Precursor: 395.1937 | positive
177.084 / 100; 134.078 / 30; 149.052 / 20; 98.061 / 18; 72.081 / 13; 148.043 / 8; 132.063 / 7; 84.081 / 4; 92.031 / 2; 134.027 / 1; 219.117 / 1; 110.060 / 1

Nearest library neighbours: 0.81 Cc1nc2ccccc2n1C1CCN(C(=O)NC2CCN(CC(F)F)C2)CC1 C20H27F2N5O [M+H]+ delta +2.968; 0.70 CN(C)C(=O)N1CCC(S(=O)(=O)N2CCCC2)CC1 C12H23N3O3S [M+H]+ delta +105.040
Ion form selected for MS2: [M+H]+
Formula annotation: C16H28F2N4O3S
Precursor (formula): C16H29F2N4O3S+
Peak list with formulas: 177.084 C7H11F2N2O+; 149.052 C5H7F2N2O+; 134.078 C6H10F2N+; 98.061 C5H8NO+; 72.081 C4H10N+
Canonical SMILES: O=C(NC1CCN(CC(F)F)C1)N1CCC(S(=O)(=O)N2CCCC2)CC1
What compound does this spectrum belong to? N-[1-(2,2-difluoroethyl)pyrrolidin-3-yl]-4-(pyrrolidine-1-sulfonyl)piperidine-1-carboxamide
Which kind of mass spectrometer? Bruker timsTOF Pro 2
Energy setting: 40 eV
